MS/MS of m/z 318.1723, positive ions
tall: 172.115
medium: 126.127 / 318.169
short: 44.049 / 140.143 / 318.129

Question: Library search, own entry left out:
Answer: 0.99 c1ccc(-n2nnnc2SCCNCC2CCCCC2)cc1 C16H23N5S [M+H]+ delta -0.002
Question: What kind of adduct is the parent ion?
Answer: [M+NH4]+
Question: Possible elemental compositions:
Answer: C12H22F2O6 (+0.1 ppm), C16H17FN4O (-0.5 ppm), C15H21FO5 (+3.9 ppm); 17 CHNOPSFCl formulas within 5 ppm
Question: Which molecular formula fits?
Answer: C16H17FN4O
Question: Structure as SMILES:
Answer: Cc1nnc(OC(C)C)c2nn(-c3ccccc3F)c(C)c12
Question: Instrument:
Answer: Orbitrap ID-X
Question: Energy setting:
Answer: NCE 20
